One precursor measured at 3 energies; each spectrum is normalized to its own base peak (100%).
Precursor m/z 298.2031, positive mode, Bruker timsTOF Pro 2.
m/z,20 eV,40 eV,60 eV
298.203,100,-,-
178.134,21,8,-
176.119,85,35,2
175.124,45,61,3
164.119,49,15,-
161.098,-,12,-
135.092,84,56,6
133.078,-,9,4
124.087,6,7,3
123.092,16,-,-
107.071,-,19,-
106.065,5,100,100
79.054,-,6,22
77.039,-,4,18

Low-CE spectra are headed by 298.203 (C17H24N5+); high-CE spectra are headed by 106.065 (C7H8N+).
Anyone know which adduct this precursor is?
[M+H]+
Formula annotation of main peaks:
178.134 C10H16N3+, 176.119 C10H14N3+, 175.124 C11H15N2+, 164.119 C9H14N3+, 135.092 C8H11N2+, 123.092 C7H11N2+, 106.065 C7H8N+, 77.039 C6H5+
What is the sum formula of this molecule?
C17H23N5
Which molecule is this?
N,N-dimethyl-6-{1-[(3-methylpyridin-2-yl)methyl]pyrrolidin-2-yl}pyridazin-3-amine
Which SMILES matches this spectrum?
Cc1cccnc1CN1CCCC1c1ccc(N(C)C)nn1
